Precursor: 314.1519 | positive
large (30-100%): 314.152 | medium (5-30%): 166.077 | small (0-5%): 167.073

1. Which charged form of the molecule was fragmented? [M+H]+
2. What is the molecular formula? C15H16FN7
3. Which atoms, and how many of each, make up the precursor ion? C15H17FN7+
4. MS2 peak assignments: 166.077 C8H9FN3+
5. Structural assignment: Cc1cc(N2CCN(c3ncc(F)cn3)CC2)n2nccc2n1
6. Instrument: Orbitrap ID-X
7. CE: NCE 20%
